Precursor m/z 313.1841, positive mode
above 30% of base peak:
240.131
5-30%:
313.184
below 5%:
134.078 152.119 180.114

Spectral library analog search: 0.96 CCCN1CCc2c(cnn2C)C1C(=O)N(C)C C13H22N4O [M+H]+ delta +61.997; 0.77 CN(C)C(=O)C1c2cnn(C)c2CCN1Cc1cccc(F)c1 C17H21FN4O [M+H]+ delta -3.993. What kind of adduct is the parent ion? [M+H]+. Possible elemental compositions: C15H22F2N4O (+2.1 ppm), C15H25FN4S (-5.0 ppm), C18H21FN4 (+5.8 ppm); 23 CHNOPSFCl formulas within 10 ppm. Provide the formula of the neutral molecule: C15H22F2N4O. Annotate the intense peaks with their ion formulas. 240.131 C12H16F2N3+, 180.114 C9H14N3O+, 152.119 C8H14N3+. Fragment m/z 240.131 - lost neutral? C3H7NO. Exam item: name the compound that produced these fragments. 5-[(3,3-difluorocyclobutyl)methyl]-N,N,1-trimethyl-1H,4H,5H,6H,7H-pyrazolo[4,3-c]pyridine-4-carboxamide. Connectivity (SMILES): CN(C)C(=O)C1c2cnn(C)c2CCN1CC1CC(F)(F)C1. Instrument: Bruker timsTOF Pro 2. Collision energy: 20 eV. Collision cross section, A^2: 171.0.
